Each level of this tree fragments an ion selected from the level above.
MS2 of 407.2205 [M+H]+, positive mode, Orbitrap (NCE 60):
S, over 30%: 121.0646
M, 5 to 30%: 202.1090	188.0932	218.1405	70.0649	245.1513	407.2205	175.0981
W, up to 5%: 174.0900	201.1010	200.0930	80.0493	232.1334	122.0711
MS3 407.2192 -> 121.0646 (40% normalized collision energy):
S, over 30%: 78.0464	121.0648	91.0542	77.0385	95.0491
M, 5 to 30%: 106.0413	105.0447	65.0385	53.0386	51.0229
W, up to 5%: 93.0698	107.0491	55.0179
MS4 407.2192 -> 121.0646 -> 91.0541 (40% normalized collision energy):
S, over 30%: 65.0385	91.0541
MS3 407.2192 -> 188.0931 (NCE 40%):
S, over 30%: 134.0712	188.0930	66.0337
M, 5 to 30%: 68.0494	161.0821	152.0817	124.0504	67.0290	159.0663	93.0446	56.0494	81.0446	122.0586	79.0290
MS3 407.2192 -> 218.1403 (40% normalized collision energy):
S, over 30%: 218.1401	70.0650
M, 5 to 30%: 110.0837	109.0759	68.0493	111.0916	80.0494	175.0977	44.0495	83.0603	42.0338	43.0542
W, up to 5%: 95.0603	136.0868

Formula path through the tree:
C22H27N6O2+ -(C14H18N6O)-> C8H9O+ -(CH2O)-> C7H7+
C22H27N6O2+ -(C13H17NO2)-> C9H10N5+
C22H27N6O2+ -(C11H11NO2)-> C11H16N5+
- Composition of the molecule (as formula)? C22H26N6O2
- Can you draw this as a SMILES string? COc1ccc(CCC(=O)N2CCN(c3cnn4c(C5CC5)nnc4c3)CC2)cc1
- Identity: 1-(4-{3-CYCLOPROPYL-[1,2,4]TRIAZOLO[4,3-B]PYRIDAZIN-7-YL}PIPERAZIN-1-YL)-3-(4-METHOXYPHENYL)PROPAN-1-ONE
